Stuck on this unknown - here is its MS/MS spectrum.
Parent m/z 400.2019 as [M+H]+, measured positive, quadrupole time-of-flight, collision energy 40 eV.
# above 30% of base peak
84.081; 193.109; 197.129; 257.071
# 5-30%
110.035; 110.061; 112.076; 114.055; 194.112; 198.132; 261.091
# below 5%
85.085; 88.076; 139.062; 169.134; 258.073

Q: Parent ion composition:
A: C17H30N5O4S+
Q: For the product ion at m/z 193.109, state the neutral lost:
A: C8H17NO3S
Q: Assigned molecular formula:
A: C17H29N5O4S
Q: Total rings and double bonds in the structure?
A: 6
Q: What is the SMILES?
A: CC(C)(C)n1cc(NC(=O)N2CCCC(S(=O)(=O)N3CCOCC3)C2)cn1
Q: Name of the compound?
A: N-(1-tert-butyl-1H-pyrazol-4-yl)-3-(morpholine-4-sulfonyl)piperidine-1-carboxamide
